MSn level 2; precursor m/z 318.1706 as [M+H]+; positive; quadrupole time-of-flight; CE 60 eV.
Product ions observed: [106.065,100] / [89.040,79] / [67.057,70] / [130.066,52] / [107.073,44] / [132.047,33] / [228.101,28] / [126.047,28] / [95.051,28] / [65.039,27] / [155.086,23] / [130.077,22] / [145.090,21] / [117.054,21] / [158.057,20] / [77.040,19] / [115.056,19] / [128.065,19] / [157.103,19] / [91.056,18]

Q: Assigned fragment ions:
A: 130.066 C9H8N+; 107.073 C7H9N+; 106.065 C7H8N+; 89.040 C7H5+; 67.057 C5H7+
Q: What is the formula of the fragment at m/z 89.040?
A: C7H5+
Q: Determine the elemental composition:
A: C18H23NO4
Q: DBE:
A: 8
Q: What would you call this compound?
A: (1S,3R)-3-({3-[(cyclopropylmethoxy)methyl]phenyl}carbamoyl)cyclopentane-1-carboxylic acid
Q: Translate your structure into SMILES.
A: O=C(O)C1CCC(C(=O)Nc2cccc(COCC3CC3)c2)C1
